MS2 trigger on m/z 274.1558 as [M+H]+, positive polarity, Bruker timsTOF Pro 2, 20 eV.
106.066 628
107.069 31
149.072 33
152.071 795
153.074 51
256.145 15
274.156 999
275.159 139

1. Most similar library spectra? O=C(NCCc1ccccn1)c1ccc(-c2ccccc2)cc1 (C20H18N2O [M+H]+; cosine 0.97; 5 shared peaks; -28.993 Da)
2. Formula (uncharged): C15H19N3O2
3. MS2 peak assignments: 152.071 C8H10NO2+, 149.072 C8H9N2O+, 106.066 C7H8N+
4. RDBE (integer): 8
5. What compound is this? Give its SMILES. Cc1noc(C(C)C)c1C(=O)NCCc1ccccn1
